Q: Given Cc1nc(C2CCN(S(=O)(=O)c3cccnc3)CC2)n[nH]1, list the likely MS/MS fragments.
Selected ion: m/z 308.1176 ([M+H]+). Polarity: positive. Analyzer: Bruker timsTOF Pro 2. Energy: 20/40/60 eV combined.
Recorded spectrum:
308.1182 999 C13H18N5O2S+
165.1140 631 C8H13N4+
151.0981 99 C7H11N4+
138.0901 89
124.0872 66 C6H10N3+
110.0717 599 C5H8N3+
84.0559 113 C3H6N3+
82.0654 121 C5H8N+
CCS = 167.0
